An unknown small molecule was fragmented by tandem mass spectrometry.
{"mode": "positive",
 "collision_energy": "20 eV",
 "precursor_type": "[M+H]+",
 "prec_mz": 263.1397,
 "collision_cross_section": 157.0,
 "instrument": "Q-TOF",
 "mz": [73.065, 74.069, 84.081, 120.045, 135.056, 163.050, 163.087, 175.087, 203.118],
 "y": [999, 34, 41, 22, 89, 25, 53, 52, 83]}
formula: C14H18N2O3
groups: methoxy, benzene ring
smiles: CCOc1cccc(-c2noc(C(C)(C)OC)n2)c1
